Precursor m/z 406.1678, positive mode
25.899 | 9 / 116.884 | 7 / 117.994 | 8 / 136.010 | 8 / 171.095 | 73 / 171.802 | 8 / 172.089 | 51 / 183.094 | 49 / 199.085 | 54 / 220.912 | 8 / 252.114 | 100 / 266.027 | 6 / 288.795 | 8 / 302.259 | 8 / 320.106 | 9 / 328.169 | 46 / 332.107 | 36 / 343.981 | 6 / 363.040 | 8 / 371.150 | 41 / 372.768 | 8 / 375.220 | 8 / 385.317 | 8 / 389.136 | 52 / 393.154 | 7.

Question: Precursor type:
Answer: [M+H]+
Question: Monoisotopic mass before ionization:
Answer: 405.1601
Question: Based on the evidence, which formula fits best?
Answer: C22H20FN5O2
Question: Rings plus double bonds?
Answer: 15
Question: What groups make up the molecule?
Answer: amide; nitrile; benzene ring; pyrazole; aryl fluoride
Question: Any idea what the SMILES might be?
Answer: Cc1ccc(-c2nn(CCC#N)cc2C(=O)Nc2ccc(F)c(C(N)=O)c2)cc1C
Question: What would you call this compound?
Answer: N-(3-carbamoyl-4-fluorophenyl)-1-(2-cyanoethyl)-3-(3,4-dimethylphenyl)-1H-pyrazole-4-carboxamide
Question: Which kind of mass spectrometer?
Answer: Bruker timsTOF Pro 2
Question: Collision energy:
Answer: 40 eV
Question: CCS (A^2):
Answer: 208.7
